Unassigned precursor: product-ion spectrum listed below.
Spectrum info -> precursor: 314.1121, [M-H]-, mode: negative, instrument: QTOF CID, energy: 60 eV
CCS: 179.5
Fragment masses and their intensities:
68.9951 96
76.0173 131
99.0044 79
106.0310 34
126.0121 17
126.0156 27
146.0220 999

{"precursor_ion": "C14H15F3N3O2-", "fragments": "146.0220 C6H3F3N-; 76.0173 C5H2N-; 68.9951 CF3-", "formula": "C14H16F3N3O2", "rdbe": "7", "smiles": "C(=O)(CC)N1CCC(NC(=O)c2ccncc2C(F)(F)F)C1"}
